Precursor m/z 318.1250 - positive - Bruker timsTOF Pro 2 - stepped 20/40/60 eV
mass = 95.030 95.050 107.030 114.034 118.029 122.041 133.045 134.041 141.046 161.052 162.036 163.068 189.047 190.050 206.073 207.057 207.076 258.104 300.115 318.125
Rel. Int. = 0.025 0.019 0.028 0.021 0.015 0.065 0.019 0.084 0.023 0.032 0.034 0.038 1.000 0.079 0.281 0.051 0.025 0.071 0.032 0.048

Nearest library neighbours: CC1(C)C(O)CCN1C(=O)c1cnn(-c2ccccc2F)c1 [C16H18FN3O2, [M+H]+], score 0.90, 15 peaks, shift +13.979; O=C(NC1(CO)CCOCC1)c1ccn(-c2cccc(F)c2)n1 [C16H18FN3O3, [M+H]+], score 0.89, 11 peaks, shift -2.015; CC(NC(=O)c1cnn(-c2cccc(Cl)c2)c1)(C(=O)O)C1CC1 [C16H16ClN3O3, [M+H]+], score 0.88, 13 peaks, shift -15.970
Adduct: [M+H]+
Q: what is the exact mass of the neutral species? 317.1176
Formula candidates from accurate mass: C16H16FN3O3 (+0.5 ppm), C9H24N3O5PS (+0.9 ppm), C18H20ClNO2 (-1.7 ppm), C12H15N9S (+1.9 ppm); 51 CHNOPSFCl formulas within 10 ppm
Assigned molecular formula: C16H16FN3O3
SMILES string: O=C(O)CC(NC(=O)c1cnn(-c2ccccc2F)c1)C1CC1
Identify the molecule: 3-cyclopropyl-3-{[1-(2-fluorophenyl)-1H-pyrazol-4-yl]formamido}propanoic acid
